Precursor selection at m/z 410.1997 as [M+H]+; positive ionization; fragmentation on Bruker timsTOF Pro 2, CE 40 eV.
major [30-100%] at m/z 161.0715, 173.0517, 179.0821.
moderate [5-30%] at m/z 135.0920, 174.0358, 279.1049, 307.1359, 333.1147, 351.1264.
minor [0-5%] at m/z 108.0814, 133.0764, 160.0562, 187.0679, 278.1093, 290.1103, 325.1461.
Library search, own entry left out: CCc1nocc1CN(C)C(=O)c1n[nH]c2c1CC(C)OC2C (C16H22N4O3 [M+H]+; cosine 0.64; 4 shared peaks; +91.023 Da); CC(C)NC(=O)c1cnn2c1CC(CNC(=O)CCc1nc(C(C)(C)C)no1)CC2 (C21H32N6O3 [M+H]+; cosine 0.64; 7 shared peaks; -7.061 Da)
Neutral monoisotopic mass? 409.1914
Possible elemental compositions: C18H33Cl2F4N (-0.5 ppm), C22H24FN5O2 (+2.5 ppm), C25H31NS2 (+6.4 ppm), C20H23F4N5 (+8.5 ppm); 89 CHNOPSFCl formulas within 10 ppm
Which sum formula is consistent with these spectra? C22H24FN5O2
Peak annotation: 351.1264 C19H16FN4O2+; 333.1147 C19H14FN4O+; 307.1359 C18H16FN4+; 279.1049 C16H12FN4+; 174.0358 C10H5FNO+; 173.0517 C10H6FN2+; 135.0920 C8H11N2+
In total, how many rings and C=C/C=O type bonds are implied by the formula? 13
Structural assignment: CC(C)NC(=O)c1cnn2c1CC(CNC(=O)c1cc(F)cc3cccnc13)CC2
